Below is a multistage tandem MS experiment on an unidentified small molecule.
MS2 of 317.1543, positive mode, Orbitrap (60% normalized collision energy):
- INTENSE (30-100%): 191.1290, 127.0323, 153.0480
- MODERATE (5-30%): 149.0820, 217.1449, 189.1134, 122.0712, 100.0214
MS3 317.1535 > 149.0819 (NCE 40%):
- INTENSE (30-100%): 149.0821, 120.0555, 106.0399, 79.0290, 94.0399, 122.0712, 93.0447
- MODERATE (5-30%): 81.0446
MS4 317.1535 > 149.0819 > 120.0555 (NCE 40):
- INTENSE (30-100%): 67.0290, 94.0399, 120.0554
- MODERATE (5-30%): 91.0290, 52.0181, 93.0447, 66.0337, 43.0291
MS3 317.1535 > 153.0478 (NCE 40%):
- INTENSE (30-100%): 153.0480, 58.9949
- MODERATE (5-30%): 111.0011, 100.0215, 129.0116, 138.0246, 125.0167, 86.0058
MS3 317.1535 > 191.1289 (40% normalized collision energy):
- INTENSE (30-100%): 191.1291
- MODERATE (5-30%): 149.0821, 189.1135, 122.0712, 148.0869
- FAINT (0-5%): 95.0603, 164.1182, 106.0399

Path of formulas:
C15H21N6S+ -(C8H12N2S)-> C7H9N4+ -(CH3N)-> C6H6N3+
C15H21N6S+ -(C8H12N4)-> C7H9N2S+
C15H21N6S+ -(C5H6N2S)-> C10H15N4+
ADDUCT	[M+H]+
FORMULA	C15H20N6S
NAME	2-(pyrrolidin-1-yl)-4-[4-(1,3-thiazol-2-yl)piperazin-1-yl]pyrimidine
SMILES	c1cnc(N2CCCC2)nc1N1CCN(c2nccs2)CC1
